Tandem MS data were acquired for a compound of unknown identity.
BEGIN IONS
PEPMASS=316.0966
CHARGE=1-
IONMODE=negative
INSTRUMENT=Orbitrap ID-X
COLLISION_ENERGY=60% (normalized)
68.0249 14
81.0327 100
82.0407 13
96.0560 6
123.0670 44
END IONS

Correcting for [M-H]-, the parent compound comes out at 316.0966 + 1.0073 = 317.1039 Da.
Elemental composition C15H16ClN5O (-1.5 ppm, RDBE 10), picked from 29 formulas within 5 ppm.
Reading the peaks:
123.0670 C5H7N4-, loss of C10H8ClNO
96.0560 C4H6N3-, loss of C11H9ClN2O
82.0407 C3H4N3-, loss of C12H11ClN2O
81.0327 C3H3N3-, loss of C12H12ClN2O
68.0249 C2H2N3-, loss of C13H13ClN2O
Identified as O=C(NC1CCc2c(Cl)cccc21)N1CCn2cnnc2C1 (molecular formula C15H16ClN5O).
